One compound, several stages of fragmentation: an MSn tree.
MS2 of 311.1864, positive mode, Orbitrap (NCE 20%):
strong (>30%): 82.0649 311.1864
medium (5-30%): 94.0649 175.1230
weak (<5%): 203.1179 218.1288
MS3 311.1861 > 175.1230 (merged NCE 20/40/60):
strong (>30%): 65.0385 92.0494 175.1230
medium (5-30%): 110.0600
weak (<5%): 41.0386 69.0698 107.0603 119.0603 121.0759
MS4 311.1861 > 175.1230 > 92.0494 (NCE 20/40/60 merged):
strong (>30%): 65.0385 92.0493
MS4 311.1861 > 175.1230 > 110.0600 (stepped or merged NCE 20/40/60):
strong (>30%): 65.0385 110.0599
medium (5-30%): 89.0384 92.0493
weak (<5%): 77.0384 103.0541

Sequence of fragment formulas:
C18H23N4O+ -(C7H8N2O)-> C11H15N2+ -(C5H9N)-> C6H6N+
Precursor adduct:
[M+H]+
Provide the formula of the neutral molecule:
C18H22N4O
Structure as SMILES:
O=c1ccc(C2CC2)nn1C1CCN(Cc2cccnc2)CC1
